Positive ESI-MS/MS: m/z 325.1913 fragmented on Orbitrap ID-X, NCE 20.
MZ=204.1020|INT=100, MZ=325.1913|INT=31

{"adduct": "[M+H]+", "formula": "C20H24N2O2", "smiles": "Cc1cc(C)cc(NC(=O)CCC(=O)Nc2cc(C)cc(C)c2)c1"}
